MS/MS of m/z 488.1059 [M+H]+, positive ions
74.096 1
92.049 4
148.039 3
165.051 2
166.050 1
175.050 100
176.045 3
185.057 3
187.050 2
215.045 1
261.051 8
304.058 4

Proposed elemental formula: C23H16F3N3O6
Can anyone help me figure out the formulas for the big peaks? 185.057 C10H8F3+, 92.049 C6H6N+
Functional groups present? carboxylic acid; benzene ring; pyrimidine; trifluoromethyl
Structure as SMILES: c1(=O)oc2cc(-n3cc(C(=O)O)c(=O)n(C4CCc5c4cccc5C(F)(F)F)c3=O)ccc2n1C
Molecule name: Fulacimstat
Which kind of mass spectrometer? Orbitrap ID-X
Collision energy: 60% (normalized)
